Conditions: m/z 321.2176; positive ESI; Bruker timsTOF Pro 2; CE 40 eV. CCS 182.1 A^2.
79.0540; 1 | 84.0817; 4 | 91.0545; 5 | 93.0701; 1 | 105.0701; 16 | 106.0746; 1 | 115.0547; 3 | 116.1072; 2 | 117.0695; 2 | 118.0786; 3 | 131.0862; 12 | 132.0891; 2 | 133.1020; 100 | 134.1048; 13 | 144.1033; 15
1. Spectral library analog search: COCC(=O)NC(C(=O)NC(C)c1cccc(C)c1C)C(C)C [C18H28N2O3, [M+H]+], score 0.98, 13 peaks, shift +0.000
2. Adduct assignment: [M+H]+
3. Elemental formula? C18H28N2O3
4. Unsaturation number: 6
5. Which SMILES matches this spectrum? COCC(=O)NC(C(=O)NC(C)c1cc(C)ccc1C)C(C)C
